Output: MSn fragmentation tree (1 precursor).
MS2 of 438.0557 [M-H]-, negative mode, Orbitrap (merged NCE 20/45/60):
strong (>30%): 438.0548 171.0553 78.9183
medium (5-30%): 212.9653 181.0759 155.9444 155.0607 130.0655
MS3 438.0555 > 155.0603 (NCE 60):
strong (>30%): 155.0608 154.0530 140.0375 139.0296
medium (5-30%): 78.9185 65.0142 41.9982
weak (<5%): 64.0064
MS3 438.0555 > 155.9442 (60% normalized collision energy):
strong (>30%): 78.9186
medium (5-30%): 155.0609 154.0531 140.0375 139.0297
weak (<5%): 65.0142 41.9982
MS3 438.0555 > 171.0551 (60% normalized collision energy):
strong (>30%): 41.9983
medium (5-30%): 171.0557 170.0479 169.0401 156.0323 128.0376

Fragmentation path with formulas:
C20H17BrN5O2- -(C15H14N4O2)-> C5H3BrN-
formula: C20H18BrN5O2
smiles: Cc1ccc2[nH]c(-c3nc(CCN(C)C(=O)c4cncc(Br)c4)no3)cc2c1
name: 5-BROMO-N-METHYL-N-{2-[5-(5-METHYL-1H-INDOL-2-YL)-1,2,4-OXADIAZOL-3-YL]ETHYL}PYRIDINE-3-CARBOXAMIDE
